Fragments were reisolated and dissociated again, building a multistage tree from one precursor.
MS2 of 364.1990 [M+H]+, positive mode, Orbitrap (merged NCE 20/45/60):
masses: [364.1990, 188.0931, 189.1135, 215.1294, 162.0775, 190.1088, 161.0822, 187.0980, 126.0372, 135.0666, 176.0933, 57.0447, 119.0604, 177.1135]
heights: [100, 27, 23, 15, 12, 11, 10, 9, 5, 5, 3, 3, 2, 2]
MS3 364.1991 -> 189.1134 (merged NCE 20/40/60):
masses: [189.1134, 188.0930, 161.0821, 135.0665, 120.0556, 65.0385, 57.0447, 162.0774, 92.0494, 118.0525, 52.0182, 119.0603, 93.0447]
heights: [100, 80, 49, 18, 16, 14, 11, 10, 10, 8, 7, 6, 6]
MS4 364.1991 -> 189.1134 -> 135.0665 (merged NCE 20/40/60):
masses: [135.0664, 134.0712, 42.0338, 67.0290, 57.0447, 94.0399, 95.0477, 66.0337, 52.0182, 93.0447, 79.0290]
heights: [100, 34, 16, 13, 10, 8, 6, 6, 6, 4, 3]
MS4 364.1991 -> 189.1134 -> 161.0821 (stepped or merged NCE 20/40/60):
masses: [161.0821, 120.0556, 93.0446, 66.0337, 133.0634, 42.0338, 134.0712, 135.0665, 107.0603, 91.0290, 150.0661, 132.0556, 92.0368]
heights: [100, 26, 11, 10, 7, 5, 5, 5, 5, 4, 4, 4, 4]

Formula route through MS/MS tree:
C18H22N9+ -(C8H9N5)-> C10H13N4+ -(C4H6)-> C6H7N4+
C18H22N9+ -(C8H9N5)-> C10H13N4+ -(C2H4)-> C8H9N4+
Formula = C18H21N9
Smiles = C1CN(c2nccn3nc(C)cc23)CCCN1c1ccc2nnc(C)n2n1
